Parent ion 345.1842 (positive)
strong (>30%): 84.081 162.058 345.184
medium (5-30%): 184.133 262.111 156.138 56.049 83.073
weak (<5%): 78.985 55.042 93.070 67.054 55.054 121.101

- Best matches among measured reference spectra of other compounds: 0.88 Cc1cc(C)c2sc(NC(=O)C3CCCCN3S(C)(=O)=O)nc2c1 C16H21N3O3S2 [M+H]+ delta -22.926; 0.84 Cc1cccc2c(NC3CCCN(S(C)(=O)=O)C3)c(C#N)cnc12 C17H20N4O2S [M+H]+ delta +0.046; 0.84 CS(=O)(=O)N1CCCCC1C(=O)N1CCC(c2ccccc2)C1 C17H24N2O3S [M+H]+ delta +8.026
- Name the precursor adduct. [M+H]+
- Possible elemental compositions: C16H28N2O4S (-0.2 ppm), C19H25ClN4 (+0.4 ppm), C15H30ClFO5 (+1.0 ppm), C17H29FN2S2 (+3.8 ppm), C17H29O5P (+4.8 ppm); 27 CHNOPSFCl formulas within 5 ppm
- Suggest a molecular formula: C16H28N2O4S
- What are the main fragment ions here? 184.133 C10H18NO2+; 162.058 C6H12NO2S+; 156.138 C9H18NO+; 84.081 C5H10N+; 56.049 C3H6N+
- Give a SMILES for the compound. C1CCCC(C(=O)N2CCC(C3CCOCC3)C2)N1S(C)(=O)=O
- MS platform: Orbitrap ID-X, MSn scans merged into one pseudo-MS2
- Collision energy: merged NCE 15/20/30/40/60
